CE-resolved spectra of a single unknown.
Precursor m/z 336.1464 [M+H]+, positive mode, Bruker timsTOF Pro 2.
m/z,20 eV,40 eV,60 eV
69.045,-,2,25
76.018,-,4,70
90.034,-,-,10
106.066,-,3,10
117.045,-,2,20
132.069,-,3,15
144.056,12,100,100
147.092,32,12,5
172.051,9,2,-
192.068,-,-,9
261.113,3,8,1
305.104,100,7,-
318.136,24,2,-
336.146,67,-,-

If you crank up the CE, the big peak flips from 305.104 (C17H13N4O2+) to 144.056 (C8H6N3+).
Q: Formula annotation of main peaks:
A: 318.136 C18H16N5O+, 305.104 C17H13N4O2+, 147.092 C9H11N2+, 144.056 C8H6N3+, 132.069 C8H8N2+, 117.045 C7H5N2+, 90.034 C6H4N+, 76.018 C5H2N+
Q: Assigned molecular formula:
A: C18H17N5O2
Q: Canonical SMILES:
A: CNC(=O)c1cccc(NC(=O)c2cc(-n3cccn3)ccn2)c1C
